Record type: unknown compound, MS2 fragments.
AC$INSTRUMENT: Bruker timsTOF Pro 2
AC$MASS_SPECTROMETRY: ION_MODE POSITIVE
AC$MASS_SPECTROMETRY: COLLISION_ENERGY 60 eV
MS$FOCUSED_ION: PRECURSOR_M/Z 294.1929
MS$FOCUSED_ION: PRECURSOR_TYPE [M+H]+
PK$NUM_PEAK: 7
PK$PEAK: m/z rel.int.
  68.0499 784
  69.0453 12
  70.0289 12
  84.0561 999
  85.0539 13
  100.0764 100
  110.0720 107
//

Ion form [M+H]+; neutral M computed as 294.1929 - 1.0073 = 293.1856.
Entry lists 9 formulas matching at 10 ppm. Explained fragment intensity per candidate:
C14H23N5O2 +1.5 ppm, 100%
C11H24FN5O3 -2.4 ppm, 100%
C12H28N3O3P -4.1 ppm, 95%
C12H22F3N5 +9.9 ppm, 94%
C11H27N5O2S -10.0 ppm, 95%
Result: C14H23N5O2 (+1.5 ppm, RDBE 6). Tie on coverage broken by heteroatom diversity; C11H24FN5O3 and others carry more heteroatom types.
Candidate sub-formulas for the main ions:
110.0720 C5H8N3+, loss of C9H16N2O2
100.0764 C5H10NO+, loss of C9H14N4O
84.0561 C3H6N3+, loss of C11H18N2O2
68.0499 C4H6N+, loss of C10H18N4O2
Cleaved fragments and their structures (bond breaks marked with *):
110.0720 *CC(*)c1nncn1C
100.0764 *C1CC(OC)CN1*
84.0561 *c1nncn1C
68.0499 *CC1CC1N*
Hence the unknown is CCC1CC1NC(=O)N1CC(OC)CC1c1nncn1C, corresponding to C14H23N5O2.
